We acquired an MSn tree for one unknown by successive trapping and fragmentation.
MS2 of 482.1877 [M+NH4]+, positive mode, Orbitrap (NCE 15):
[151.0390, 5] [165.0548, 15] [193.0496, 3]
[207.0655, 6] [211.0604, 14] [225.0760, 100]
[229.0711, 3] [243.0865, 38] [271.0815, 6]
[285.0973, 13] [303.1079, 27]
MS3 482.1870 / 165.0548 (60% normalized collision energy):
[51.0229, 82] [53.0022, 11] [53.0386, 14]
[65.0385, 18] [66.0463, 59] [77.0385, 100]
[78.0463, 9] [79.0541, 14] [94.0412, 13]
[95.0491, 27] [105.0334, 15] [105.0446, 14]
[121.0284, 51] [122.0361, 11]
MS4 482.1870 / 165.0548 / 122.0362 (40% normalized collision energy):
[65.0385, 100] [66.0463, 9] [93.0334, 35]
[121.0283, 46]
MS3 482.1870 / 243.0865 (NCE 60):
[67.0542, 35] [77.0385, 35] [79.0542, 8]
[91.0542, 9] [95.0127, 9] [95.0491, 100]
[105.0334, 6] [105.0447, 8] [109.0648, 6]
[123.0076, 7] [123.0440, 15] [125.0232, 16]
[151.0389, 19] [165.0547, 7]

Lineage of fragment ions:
C19H32NO13+, minus C10H23NO10 gives C9H9O3+, minus C2H3O gives C7H6O2+
C19H32NO13+, minus C8H17NO7 gives C11H15O6+
{"formula": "C19H28O13", "name": "Diderroside", "smiles": "COC(=O)C1=COC(OC2OC(CO)C(O)C(O)C2O)C(C(C)OC(C)=O)C1CC(=O)O", "reported_from": "Calycophyllum spruceanum"}
